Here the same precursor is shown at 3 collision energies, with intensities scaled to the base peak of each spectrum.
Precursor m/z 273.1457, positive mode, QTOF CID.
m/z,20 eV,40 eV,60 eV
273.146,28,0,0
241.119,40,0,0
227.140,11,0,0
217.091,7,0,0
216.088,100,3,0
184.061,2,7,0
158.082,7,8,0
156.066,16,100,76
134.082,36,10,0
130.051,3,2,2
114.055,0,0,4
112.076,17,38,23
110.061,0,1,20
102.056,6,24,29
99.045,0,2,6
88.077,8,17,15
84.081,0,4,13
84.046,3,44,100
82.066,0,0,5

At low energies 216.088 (C9H14NO5+) dominates the spectrum; 84.046 (C4H6NO+) does so at high energies.
{"adduct": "[M+H]+", "fragments": "241.119 C11H17N2O4+; 227.140 C11H19N2O3+; 216.088 C9H14NO5+; 156.066 C7H10NO3+; 134.082 C5H12NO3+; 112.076 C6H10NO+; 110.061 C6H8NO+; 102.056 C4H8NO2+", "formula": "C12H20N2O5", "smiles": "CCN1CC(C(=O)N(CCOC)CC(=O)O)CC1=O"}
